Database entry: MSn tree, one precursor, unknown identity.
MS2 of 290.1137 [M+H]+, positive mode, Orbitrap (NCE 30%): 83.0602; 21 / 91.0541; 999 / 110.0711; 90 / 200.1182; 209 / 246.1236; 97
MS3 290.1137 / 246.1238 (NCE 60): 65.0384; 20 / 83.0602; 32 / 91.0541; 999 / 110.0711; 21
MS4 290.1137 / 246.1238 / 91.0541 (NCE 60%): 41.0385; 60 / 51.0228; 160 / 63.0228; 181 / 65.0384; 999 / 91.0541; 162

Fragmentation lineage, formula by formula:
C14H16N3O4+, minus CO2 gives C13H16N3O2+, minus C6H9N3O2 gives C7H7+
{"formula": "C14H15N3O4", "class": "Carboxylic acids and derivatives / Amino acids, peptides, and analogues", "smiles": "O=C(NC(Cc1cnc[nH]1)C(=O)O)OCc1ccccc1", "name": "Z-His-OH"}
